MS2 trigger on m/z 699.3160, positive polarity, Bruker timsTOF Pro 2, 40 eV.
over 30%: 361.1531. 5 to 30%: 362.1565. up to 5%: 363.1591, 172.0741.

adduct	[2M+Na]+
neutral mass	338.1630
formula	C20H22N2O3
groups	alcohol; methoxy; urea; benzene ring
name	1-(2-hydroxy-2,3-dihydro-1H-inden-1-yl)-3-[2-(2-methoxyphenyl)cyclopropyl]urea
smiles	COc1ccccc1C1CC1NC(=O)NC1c2ccccc2CC1O
